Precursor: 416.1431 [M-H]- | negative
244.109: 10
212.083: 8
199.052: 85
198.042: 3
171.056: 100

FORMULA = C21H21F2N3O4
PRECURSOR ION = C21H20F2N3O4-
SMILES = COc1cc(CN(C)C(=O)CCc2nc3ccccc3c(=O)[nH]2)ccc1OC(F)F
INSTRUMENT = Bruker timsTOF Pro 2
COLLISION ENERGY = 40 eV
CCS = 189.4
